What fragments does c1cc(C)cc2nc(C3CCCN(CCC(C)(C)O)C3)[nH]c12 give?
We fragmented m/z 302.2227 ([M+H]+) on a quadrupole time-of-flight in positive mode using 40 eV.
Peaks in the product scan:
74.061|0.121,96.081|0.057 <C6H10N+>,112.113|0.029 <C7H14N+>,130.123|0.058 <C7H16NO+>,133.076|0.035 <C8H9N2+>,147.092|0.031 <C9H11N2+>,159.092|1.000 <C10H11N2+>,185.108|0.320 <C12H13N2+>,187.124|0.141 <C12H15N2+>,199.124|0.055 <C13H15N2+>,216.150|0.047 <C13H18N3+>,228.150|0.353 <C14H18N3+>
CCS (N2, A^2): 175.1
